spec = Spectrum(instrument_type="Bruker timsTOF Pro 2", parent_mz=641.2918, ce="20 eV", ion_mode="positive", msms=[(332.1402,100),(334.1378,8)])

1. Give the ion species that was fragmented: [2M+Na]+
2. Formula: C15H23N3O2S
3. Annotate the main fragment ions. 332.1402 C15H23N3NaO2S+
